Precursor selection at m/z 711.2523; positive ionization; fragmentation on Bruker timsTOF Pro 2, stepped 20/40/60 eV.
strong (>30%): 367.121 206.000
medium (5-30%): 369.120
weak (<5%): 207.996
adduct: [2M+Na]+
formula: C17H20N4O2S
fragments: 206.000 C6H5N3NaO2S+
groups: amide, urea, benzene ring, thiazole
smiles: CCC1Cc2ccccc2CN1C(=O)NCc1nc(C(N)=O)cs1
